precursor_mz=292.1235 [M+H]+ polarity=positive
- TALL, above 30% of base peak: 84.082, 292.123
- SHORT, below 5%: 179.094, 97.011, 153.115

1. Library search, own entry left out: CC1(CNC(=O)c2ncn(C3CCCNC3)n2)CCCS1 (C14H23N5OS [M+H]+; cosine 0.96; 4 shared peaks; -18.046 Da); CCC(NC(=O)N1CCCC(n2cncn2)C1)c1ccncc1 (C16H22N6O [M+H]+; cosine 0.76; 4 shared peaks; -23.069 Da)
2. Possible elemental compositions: C11H22N3O2PS (-2.8 ppm), C13H17N5OS (+2.9 ppm), C11H19FN3O3P (+4.9 ppm), C9H17N5O6 (-5.7 ppm), C15H15F2N3O (-7.2 ppm); 26 CHNOPSFCl formulas within 10 ppm
3. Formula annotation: C13H17N5OS
4. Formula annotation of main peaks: 84.082 C5H10N+
5. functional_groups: amide, secondary amine, piperidine, thiophene
6. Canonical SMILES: O=C(NCc1ccsc1)c1ncn(C2CCCNC2)n1
7. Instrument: Bruker timsTOF Pro 2
8. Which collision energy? 20 eV
9. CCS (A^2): 175.5
